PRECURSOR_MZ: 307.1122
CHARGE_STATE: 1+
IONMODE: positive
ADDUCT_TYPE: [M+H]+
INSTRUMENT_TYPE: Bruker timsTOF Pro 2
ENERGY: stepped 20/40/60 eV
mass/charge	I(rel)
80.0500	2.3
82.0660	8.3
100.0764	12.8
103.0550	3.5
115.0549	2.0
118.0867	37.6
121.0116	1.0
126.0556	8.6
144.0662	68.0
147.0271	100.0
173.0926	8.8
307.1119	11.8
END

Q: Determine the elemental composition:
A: C15H18N2O3S
Q: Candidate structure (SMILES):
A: O=C(NCc1cc2ccccc2s1)N1CC(O)CC1CO
Q: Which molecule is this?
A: (2S,4S)-N-[(1-benzothiophen-2-yl)methyl]-4-hydroxy-2-(hydroxymethyl)pyrrolidine-1-carboxamide
